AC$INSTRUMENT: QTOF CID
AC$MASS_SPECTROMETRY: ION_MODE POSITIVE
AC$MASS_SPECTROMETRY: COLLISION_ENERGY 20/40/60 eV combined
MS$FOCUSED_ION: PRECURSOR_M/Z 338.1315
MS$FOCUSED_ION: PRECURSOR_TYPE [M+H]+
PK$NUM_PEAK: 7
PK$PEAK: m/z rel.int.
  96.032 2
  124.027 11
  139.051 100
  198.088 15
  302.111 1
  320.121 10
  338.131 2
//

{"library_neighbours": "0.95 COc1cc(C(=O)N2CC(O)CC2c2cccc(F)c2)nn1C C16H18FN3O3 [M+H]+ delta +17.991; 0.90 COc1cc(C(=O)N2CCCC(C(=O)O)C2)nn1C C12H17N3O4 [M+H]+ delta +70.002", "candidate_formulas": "C16H17F2N3O3 (+1.3 ppm), C14H19F4N3S (+1.9 ppm), C12H21F5NO2P (+3.6 ppm), C15H19N3O6 (-9.4 ppm), C8H18F3N5O6 (+9.8 ppm); 61 CHNOPSFCl formulas within 10 ppm", "formula": "C16H17F2N3O3", "fragments": "320.121 C16H16F2N3O2+, 198.088 C8H12N3O3+", "smiles": "COc1cc(C(=O)N2CC(O)CC2c2ccc(F)c(F)c2)nn1C", "name": "5-(3,4-difluorophenyl)-1-(5-methoxy-1-methyl-1H-pyrazole-3-carbonyl)pyrrolidin-3-ol"}
